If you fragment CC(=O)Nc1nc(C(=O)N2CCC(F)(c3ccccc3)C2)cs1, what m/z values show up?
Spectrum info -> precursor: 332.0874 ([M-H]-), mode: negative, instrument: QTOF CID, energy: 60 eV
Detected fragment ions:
#1 167.061[8]
#2 144.082[46]
#3 142.066[100]
#4 124.981[8]
#5 121.026[8]
#6 96.986[11]
#7 83.026[57]
#8 70.984[11]
